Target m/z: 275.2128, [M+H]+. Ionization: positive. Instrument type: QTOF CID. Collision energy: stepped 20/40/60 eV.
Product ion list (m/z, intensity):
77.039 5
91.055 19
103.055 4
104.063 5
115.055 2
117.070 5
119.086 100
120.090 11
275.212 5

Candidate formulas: C14H27FN2O2 (-0.5 ppm), C15H31O2P (-2.3 ppm), C17H26N2O (+3.7 ppm); 6 CHNOPSFCl formulas within 10 ppm. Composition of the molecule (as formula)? C17H26N2O. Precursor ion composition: C17H27N2O+. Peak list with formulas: 119.086 C9H11+, 117.070 C9H9+, 104.063 C8H8+, 91.055 C7H7+, 77.039 C6H5+. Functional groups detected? amide, secondary amine, benzene ring. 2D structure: Cc1cccc(CNCC2CCC(C(N)=O)CC2)c1C.
